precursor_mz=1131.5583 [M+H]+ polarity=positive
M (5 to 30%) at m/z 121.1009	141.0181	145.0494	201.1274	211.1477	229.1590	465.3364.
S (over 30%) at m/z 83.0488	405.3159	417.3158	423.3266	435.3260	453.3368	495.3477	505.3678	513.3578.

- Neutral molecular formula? C55H86O24
- Can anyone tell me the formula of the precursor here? C55H87O24+
- Fragment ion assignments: 513.3578 C32H49O5+, 495.3477 C32H47O4+, 145.0494 C6H9O4+, 121.1009 C9H13+, 83.0488 C5H7O+
- Product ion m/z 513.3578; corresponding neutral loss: C23H38O19
- functional_groups: carboxylic acid; ester; alcohol; glycoside
- Compound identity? beta-Escin
- Top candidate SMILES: CC=C(C)C(=O)OC1C(OC(C)=O)C2(CO)C(O)CC3(C)C(=CCC4C5(C)CCC(OC6OC(C(=O)O)C(OC7OC(CO)C(O)C(O)C7O)C(O)C6OC6OC(CO)C(O)C(O)C6O)C(C)(CO)C5CCC43C)C2CC1(C)C
- Anyone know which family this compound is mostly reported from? Sapindaceae
- MS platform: Orbitrap ID-X
- Collision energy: 20% (normalized)
